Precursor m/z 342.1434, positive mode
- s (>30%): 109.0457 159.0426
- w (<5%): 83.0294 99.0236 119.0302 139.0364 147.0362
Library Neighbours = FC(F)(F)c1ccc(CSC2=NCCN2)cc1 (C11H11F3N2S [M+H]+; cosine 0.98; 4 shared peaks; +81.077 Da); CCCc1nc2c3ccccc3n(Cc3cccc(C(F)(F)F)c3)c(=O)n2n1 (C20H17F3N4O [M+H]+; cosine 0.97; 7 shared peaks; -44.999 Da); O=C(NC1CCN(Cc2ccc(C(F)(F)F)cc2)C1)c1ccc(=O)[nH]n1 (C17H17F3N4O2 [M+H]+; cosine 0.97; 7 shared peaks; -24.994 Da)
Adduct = [M+H]+
Formula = C16H18F3N3O2
Precursor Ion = C16H19F3N3O2+
Fragments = 159.0426 C8H6F3+
Rdbe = 8
Smiles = Cn1cc(OC2CN(Cc3cccc(C(F)(F)F)c3)CC2O)cn1
Instrument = Bruker timsTOF Pro 2
Collision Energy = 60 eV
